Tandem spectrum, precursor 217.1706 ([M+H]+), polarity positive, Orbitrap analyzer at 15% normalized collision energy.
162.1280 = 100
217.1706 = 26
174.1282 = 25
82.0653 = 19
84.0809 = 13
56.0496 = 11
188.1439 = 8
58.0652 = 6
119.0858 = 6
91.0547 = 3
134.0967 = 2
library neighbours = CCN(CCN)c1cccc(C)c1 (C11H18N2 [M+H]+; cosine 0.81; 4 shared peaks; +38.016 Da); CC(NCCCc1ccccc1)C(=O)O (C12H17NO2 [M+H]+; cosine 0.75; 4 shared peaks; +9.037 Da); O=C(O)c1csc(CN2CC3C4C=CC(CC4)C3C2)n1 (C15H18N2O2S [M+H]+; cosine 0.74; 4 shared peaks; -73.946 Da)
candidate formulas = C11H21FN2O (-2.2 ppm), C14H20N2 (+3.1 ppm)
formula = C14H20N2
groups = secondary amine; benzene ring; piperidine
smiles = c1ccc(C2CC2NC2CCNCC2)cc1
name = GSK-LSD1
